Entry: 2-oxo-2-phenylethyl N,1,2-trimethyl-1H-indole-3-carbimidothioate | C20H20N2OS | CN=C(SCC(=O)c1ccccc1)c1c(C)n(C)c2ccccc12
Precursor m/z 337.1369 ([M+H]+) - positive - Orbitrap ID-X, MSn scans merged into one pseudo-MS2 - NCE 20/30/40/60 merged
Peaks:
m/e: 115.0541,128.0493,129.0446,142.0650,144.0806,153.0445,154.0524,155.0602,168.0681,169.0759,170.0837,185.1072,337.1369
Relative: 8,5,4,2,4,3,2,2,4,74,83,100,18
